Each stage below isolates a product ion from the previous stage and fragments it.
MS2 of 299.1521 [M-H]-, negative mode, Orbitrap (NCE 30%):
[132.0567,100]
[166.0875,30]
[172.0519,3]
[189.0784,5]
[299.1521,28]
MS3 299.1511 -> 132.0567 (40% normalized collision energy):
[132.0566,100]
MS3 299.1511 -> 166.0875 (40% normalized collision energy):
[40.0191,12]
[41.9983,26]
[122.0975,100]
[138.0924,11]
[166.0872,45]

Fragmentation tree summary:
C16H19N4O2- -(C9H13NO2)-> C7H6N3-
C16H19N4O2- -(C7H7N3)-> C9H12NO2-
Provide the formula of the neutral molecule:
C16H20N4O2
What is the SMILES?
O=C(CNC(=O)C1CCCCC1)Nc1nc2ccccc2[nH]1
